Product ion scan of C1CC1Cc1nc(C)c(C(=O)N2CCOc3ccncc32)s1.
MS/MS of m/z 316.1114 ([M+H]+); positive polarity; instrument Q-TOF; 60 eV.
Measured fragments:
MZ,Int.
70.9956,0.52
80.0501,0.17
94.0291,0.15
95.0368,0.17
98.0066,0.08
108.0812,0.76
109.0526,0.28
118.0654,0.07
119.0668,0.15
121.0402,0.12
126.0012,0.20
135.0556,0.81
137.0319,0.07
137.0715,0.29
152.0532,1.00
180.0482,0.18
CCS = 179.0
